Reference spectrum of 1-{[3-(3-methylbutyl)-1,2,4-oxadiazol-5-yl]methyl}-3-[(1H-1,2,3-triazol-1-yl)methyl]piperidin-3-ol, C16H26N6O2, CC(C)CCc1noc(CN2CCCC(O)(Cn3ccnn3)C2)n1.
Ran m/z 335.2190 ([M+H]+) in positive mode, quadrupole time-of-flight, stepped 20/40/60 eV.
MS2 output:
{96.0817, 9} = C6H10N+
{98.0606, 5} = C5H8NO+
{99.0685, 2}
{110.0973, 4} = C7H12N+
{112.0767, 4} = C6H10NO+
{126.0924, 5} = C7H12NO+
{164.0720, 3}
{167.1195, 3} = C9H15N2O+
{195.1256, 100} = C9H15N4O+
{335.2199, 9} = C16H27N6O2+
